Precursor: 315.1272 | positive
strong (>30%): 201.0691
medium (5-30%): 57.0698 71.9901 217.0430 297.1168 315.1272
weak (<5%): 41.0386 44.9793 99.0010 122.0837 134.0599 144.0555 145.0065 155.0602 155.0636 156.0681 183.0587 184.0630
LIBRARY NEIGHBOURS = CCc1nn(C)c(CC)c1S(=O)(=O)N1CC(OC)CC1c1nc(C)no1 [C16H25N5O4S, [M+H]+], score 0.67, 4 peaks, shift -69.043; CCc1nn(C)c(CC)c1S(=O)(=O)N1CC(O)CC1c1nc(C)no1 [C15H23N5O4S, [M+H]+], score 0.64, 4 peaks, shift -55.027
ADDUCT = [M+H]+
CANDIDATE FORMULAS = C12H23FO6S (0.0 ppm), C16H18N4OS (-0.7 ppm), C15H22O5S (+3.6 ppm), C13H19FN4O2S (-4.3 ppm); 22 CHNOPSFCl formulas within 5 ppm
FORMULA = C16H18N4OS
PRECURSOR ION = C16H19N4OS+
FRAGMENTS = 297.1168 C16H17N4S+, 183.0587 C8H11N2OS+, 99.0010 C3H3N2S+, 57.0698 C4H9+
NEUTRAL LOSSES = H2O (water) to 297.1168
RDBE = 10
SMILES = CC(C)CNc1nc(C(=O)Nc2cccc3[nH]ccc23)cs1
INSTRUMENT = Orbitrap ID-X, MSn scans merged into one pseudo-MS2
COLLISION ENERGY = merged NCE 20/30/40/60
